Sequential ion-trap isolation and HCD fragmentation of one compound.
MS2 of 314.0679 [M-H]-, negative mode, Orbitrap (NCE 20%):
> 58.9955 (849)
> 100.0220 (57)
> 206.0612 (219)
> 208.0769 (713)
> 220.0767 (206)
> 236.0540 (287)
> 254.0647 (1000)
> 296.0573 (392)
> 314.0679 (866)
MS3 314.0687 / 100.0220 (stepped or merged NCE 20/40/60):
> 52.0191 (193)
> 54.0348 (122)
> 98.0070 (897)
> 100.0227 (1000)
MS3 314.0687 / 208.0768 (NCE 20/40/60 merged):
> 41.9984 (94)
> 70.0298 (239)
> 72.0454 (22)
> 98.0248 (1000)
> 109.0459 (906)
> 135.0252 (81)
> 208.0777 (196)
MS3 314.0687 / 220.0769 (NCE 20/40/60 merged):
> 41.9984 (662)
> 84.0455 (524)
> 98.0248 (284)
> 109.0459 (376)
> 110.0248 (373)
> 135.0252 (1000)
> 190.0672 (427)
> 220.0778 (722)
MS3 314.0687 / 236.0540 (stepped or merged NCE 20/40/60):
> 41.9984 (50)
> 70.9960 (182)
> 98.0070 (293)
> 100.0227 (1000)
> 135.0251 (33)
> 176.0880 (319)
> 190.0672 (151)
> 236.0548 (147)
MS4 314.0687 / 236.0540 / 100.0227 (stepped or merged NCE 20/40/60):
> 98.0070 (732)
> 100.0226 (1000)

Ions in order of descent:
C14H17FNO2S2-, minus C10H11FO2S gives C4H6NS-
C14H17FNO2S2-, minus C2H6S2 gives C12H11FNO2-
C14H17FNO2S2-, minus C2H6OS gives C12H11FNOS-, minus C8H5FO gives C4H6NS-
Identify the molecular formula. C14H18FNO2S2. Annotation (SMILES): OC1(CNC(=O)Cc2ccc(F)cc2)CSCCSC1.
